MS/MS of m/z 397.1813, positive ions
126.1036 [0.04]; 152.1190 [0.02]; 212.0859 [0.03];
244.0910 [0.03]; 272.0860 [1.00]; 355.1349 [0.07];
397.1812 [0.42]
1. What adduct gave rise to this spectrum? [M+H]+
2. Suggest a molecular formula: C20H24N6OS
3. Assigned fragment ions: 355.1349 C17H19N6OS+; 272.0860 C14H14N3OS+; 126.1036 C6H12N3+
4. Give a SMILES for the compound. CC(Sc1nc(C2CC2)n(-c2ccccc2)n1)C(=O)Nc1ccnn1C(C)C
5. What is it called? 2-[(5-cyclopropyl-1-phenyl-1H-1,2,4-triazol-3-yl)sulfanyl]-N-[1-(propan-2-yl)-1H-pyrazol-5-yl]propanamide
6. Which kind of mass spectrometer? Bruker timsTOF Pro 2
7. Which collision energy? 20 eV
8. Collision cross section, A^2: 199.0
